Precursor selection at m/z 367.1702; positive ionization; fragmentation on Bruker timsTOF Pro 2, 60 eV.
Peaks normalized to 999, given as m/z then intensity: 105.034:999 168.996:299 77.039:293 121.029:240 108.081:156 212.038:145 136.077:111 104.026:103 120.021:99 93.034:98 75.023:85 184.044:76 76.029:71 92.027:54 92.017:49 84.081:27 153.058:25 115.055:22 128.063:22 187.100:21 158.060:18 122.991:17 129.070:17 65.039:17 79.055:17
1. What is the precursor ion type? [M+H]+
2. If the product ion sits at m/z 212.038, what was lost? C9H17NO
3. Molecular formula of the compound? C18H26N2O4S
4. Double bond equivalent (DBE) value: 7
5. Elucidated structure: CN(C)S(=O)(=O)c1cccc(C(=O)N2CCCC(OCC3CC3)C2)c1
